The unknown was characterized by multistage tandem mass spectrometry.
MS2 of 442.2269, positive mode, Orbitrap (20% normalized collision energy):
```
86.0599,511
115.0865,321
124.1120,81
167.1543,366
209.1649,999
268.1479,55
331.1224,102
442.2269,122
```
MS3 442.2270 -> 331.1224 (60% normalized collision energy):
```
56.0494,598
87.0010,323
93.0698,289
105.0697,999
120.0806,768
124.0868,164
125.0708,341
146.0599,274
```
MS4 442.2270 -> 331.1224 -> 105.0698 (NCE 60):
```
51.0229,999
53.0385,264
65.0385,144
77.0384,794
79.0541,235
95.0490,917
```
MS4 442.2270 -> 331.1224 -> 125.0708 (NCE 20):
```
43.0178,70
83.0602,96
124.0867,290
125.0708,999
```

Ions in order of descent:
C23H32N5O2S+ -(C7H13N)-> C16H19N4O2S+ -(C8H10N4O2S)-> C8H9+
C23H32N5O2S+ -(C7H13N)-> C16H19N4O2S+ -(C10H10N2OS)-> C6H9N2O+
Adduct: [M+H]+
Formula: C23H31N5O2S
Smiles: CC(=O)N1CCN(Cc2nnc(C(=O)NCc3ccc(C)cc3)s2)CC12CCCCC2
